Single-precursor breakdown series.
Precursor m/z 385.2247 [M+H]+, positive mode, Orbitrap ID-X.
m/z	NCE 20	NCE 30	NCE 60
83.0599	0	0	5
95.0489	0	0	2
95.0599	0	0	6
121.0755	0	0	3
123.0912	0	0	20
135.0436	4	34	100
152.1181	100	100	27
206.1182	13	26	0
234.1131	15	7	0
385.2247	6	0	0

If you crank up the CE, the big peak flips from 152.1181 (C8H14N3+) to 135.0436 (C8H7O2+).
1. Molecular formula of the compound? C21H28N4O3
2. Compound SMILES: COc1ccccc1C(=O)NC(C(=O)N1CCC(c2nccn2C)C1)C(C)C
